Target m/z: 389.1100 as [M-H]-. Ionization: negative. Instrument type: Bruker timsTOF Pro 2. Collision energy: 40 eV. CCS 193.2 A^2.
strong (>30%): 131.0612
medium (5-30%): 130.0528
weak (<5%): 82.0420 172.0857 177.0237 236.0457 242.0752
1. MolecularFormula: C18H22N4O2S2
2. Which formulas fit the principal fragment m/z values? 82.0420 C3H4N3-
3. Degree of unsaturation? 10
4. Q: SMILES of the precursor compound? Cc1nnc(S(=O)(=O)Cc2csc(C(C)(C)C)n2)n1Cc1ccccc1
5. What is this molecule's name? 4-benzyl-3-[(2-tert-butyl-1,3-thiazol-4-yl)methanesulfonyl]-5-methyl-4H-1,2,4-triazole
